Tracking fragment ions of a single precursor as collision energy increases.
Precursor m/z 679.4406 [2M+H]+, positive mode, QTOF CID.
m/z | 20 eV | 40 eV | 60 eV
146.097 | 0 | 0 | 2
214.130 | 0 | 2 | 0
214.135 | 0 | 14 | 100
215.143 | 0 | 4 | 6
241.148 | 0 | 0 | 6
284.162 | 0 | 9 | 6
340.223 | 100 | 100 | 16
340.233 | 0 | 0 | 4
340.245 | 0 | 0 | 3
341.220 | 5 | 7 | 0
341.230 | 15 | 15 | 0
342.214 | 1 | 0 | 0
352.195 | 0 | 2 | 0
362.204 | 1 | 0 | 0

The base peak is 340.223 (C18H26N7+) when the collision energy is low and 214.135 (C13H16N3+) when it is high.
Question: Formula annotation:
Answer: C18H25N7
Question: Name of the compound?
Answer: N-[(1-tert-butyl-1H-1,2,3,4-tetrazol-5-yl)methyl]-1-(2,5-dimethylphenyl)-5-methyl-1H-pyrazol-4-amine
Question: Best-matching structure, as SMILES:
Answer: Cc1ccc(C)c(-n2ncc(NCc3nnnn3C(C)(C)C)c2C)c1
